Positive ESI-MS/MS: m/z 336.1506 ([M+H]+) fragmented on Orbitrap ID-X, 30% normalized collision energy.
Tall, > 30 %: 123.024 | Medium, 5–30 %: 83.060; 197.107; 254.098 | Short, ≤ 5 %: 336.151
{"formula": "C20H18FN3O", "fragments": "197.107 C13H13N2+; 123.024 C7H4FO+; 83.060 C4H7N2+", "groups": "amide, benzene ring, pyrazole, aryl fluoride", "smiles": "Cn1cc(C2CN(C(=O)c3ccccc3F)Cc3ccccc32)cn1"}
